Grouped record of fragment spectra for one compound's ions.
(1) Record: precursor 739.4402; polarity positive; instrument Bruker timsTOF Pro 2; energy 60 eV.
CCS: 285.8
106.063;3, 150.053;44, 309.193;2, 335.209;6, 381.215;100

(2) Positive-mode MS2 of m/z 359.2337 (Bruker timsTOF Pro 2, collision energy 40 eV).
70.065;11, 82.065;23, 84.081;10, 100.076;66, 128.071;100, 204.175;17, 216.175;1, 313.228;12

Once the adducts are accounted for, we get 358.2255 from 739.4402 as [2M+Na]+, 358.2264 from 359.2337 as [M+H]+.
Q: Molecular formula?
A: C21H30N2O3
Q: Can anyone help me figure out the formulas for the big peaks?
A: from the [M+H]+ precursor, 313.228 C20H29N2O+, 204.175 C14H22N+, 128.071 C6H10NO2+, 100.076 C5H10NO+, 82.065 C5H8N+
Q: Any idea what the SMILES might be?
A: c1cc(C)ccc1CCC1CCN(C(=O)CN2CCCC2C(=O)O)CC1
Q: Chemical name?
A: 1-(2-{4-[2-(4-methylphenyl)ethyl]piperidin-1-yl}-2-oxoethyl)pyrrolidine-2-carboxylic acid
